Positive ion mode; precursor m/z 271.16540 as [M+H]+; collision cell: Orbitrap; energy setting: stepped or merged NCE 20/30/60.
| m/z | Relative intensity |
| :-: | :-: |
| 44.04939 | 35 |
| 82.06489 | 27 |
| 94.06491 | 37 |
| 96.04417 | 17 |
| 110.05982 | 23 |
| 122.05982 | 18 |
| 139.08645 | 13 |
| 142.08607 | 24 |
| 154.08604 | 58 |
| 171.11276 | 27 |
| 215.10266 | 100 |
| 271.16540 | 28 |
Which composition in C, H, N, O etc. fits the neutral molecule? C13H22N2O4. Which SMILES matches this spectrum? COC(=O)C1CNCC12CN(C(=O)OC(C)(C)C)C2.
